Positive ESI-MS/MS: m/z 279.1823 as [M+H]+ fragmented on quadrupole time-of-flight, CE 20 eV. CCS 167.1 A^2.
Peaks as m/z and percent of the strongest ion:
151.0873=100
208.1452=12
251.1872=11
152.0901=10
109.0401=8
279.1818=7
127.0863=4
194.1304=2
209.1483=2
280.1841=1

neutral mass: 278.1743
precursor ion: C14H23N4O2+
neutral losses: CO (carbon monoxide) to 251.1872
formula: C14H22N4O2
rdbe: 6
smiles: Cc1c(C(=O)N2CCCNC(=O)C2C)cnn1C(C)C
